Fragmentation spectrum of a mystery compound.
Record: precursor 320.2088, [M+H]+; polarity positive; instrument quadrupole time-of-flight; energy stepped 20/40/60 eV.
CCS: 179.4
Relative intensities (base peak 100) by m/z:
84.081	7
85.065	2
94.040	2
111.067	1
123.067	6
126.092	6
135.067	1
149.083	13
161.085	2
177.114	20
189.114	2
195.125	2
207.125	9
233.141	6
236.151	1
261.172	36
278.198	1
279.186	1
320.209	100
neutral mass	319.2008
precursor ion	C16H26N5O2+
fragments	261.172 C14H21N4O+; 233.141 C12H17N4O+; 207.125 C10H15N4O+; 177.114 C9H13N4+; 149.083 C7H9N4+; 126.092 C7H12NO+; 123.067 C5H7N4+; 84.081 C5H10N+
diagnostic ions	84.081 = tetrahydropyridinium (piperidine type)
formula	C16H25N5O2
rdbe	7
groups	amide, aniline nitrogen, piperidine, pyrimidine
smiles	CC(=O)NC1CCCN(c2nccc(NC3CCCOC3)n2)C1
